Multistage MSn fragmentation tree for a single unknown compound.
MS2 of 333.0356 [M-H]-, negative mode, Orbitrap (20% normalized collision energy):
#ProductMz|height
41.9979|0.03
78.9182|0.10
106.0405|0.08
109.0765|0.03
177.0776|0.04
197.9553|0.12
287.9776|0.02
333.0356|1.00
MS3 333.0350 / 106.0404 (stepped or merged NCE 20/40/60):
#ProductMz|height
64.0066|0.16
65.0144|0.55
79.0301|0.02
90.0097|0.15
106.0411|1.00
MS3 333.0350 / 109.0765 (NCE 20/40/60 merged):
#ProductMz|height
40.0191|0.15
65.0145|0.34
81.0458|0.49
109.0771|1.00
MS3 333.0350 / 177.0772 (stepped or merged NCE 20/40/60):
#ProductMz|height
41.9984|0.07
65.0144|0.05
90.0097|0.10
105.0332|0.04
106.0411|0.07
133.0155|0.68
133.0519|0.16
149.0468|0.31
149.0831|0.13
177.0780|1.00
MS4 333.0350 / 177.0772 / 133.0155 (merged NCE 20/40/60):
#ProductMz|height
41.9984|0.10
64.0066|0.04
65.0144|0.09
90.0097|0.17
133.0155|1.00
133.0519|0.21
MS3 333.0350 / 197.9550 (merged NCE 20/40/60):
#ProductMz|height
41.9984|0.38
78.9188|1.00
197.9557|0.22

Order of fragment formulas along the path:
C14H14BrN4O-, minus C9H10BrNO gives C5H4N3-
C14H14BrN4O-, minus C8H5BrN2O gives C6H9N2-
C14H14BrN4O-, minus C6H5Br gives C8H9N4O-, minus C3H8 gives C5HN4O-
C14H14BrN4O-, minus C7H9N3 gives C7H5BrNO-
What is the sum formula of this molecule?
C14H15BrN4O
Structure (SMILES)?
CCn1ncc(C=NNC(=O)c2cccc(Br)c2)c1C
